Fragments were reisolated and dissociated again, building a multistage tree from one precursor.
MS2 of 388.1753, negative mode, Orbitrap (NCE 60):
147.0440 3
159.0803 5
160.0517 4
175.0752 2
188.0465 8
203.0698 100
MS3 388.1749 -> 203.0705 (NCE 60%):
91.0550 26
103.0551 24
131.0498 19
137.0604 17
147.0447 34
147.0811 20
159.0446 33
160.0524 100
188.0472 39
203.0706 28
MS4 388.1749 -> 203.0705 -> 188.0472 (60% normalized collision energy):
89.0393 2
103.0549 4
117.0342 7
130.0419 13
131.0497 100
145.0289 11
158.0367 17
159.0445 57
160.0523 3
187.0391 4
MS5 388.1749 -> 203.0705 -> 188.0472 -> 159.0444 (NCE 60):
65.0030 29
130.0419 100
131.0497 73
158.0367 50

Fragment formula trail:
C21H26NO6- -(C9H15NO3)-> C12H11O3- -(CH3)-> C11H8O3- -(CHO)-> C10H7O2-
Selected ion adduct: [M-H]-
Predicted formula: C21H27NO6
Compound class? Organic acids and derivatives / Carboxylic acids and derivatives
Structure, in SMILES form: CCc1cc(=O)oc2c(C)c(OC(C)C(=O)NC(CC(C)C)C(=O)O)ccc12
Title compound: EiM07-16861
